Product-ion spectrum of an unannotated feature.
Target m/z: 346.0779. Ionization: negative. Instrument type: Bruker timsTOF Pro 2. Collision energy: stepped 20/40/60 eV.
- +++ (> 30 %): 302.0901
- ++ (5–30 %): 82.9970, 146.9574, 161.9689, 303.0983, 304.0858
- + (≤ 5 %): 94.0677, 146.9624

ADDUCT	[M-H]-
NEUTRAL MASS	347.0861
FORMULA	C14H21NO5S2
RDBE	5
SMILES	CC(C)OC1CCN(S(=O)(=O)c2csc(C(=O)O)c2)C(C)C1
NAME	4-{[2-methyl-4-(propan-2-yloxy)piperidin-1-yl]sulfonyl}thiophene-2-carboxylic acid
